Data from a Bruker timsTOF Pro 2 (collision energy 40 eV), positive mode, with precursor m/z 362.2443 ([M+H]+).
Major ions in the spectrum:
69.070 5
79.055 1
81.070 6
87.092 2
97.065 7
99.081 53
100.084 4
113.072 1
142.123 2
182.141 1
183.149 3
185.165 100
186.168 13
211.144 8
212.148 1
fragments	211.144 C11H19N2O2+, 185.165 C10H21N2O+, 99.081 C6H11O+
formula	C20H31N3O3
groups	methoxy; tertiary amine; urea; benzene ring; piperazine
name	N-(2-methoxy-2-phenylethyl)-4-[(oxan-4-yl)methyl]piperazine-1-carboxamide
smiles	COC(CNC(=O)N1CCN(CC2CCOCC2)CC1)c1ccccc1
